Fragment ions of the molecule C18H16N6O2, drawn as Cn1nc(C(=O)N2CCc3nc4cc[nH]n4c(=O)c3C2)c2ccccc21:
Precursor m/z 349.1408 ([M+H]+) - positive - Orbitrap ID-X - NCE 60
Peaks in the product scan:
67.0287 <30>
80.0491 <89>
81.0568 <29>
104.0490 <41>
110.0236 <24>
119.0601 <58> [C7H7N2+]
135.0443 <32>
146.0711 <235> [C8H8N3+]
159.0551 <999> [C9H7N2O+]
162.0660 <41> [C8H8N3O+]
174.0663 <167> [C9H8N3O+]
177.0659 <162>
